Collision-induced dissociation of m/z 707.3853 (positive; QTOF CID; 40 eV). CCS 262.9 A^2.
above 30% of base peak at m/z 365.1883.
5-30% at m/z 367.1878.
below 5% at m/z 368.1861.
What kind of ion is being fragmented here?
[2M+Na]+
If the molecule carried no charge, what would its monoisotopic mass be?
342.1977
Neutral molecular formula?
C17H30N2O3S
